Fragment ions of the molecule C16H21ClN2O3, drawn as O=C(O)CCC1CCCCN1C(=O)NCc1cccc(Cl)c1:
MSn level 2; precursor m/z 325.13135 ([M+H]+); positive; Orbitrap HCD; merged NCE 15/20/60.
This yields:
# TALL, above 30% of base peak
140.10685 [C8H14NO+],158.11757 [C8H16NO2+]
# MEDIUM, 5-30%
81.06950 [C6H9+],95.08514 [C7H11+],96.08041 [C6H10N+],122.09603 [C8H12N+],125.01498 [C7H6Cl+],325.13126 [C16H22ClN2O3+]
